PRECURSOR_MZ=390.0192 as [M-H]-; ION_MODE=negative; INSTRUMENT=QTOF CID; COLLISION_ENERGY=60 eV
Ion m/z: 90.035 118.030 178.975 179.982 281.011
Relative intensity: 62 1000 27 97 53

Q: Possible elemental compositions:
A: C10H11FN7O5PS (+0.2 ppm), C19H6F5NO3 (-0.8 ppm), C17H11F2N3O2S2 (+1.0 ppm), C11H14Cl2F3N5OS (+4.2 ppm); 198 CHNOPSFCl formulas within 10 ppm
Q: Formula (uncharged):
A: C17H11F2N3O2S2
Q: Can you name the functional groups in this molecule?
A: amide, nitrile, thioether, benzene ring, thiazole
Q: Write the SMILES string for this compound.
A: N#Cc1ccccc1OCC(=O)Nc1nc2ccc(SC(F)F)cc2s1
